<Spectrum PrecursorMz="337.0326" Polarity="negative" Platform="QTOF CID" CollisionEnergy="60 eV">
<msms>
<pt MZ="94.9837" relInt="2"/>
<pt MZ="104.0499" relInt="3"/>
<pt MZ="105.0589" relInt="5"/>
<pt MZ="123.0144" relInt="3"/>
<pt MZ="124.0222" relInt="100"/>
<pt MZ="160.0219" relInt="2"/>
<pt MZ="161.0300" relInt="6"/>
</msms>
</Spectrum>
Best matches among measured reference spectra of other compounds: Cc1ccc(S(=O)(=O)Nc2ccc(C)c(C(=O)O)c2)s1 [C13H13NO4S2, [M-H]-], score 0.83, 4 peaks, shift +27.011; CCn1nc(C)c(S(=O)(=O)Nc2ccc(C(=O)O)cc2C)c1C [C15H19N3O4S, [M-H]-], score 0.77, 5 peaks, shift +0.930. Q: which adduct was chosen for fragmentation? [M-H]-. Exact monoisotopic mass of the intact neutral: 338.0395. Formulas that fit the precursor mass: C9H17F2O7PS (-0.6 ppm), C14H14N2O4S2 (+1.1 ppm), C10H10F3N4O4P (+2.1 ppm); 124 CHNOPSFCl formulas within 10 ppm. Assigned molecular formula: C14H14N2O4S2. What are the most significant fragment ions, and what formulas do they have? 124.0222 C6H6NS-; 105.0589 C7H7N-. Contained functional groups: carboxylic acid, aniline nitrogen, sulfonamide, benzene ring, thiazole. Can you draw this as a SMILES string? O=C(O)Cc1cccc(NS(=O)(=O)c2cnc(C3CC3)s2)c1.
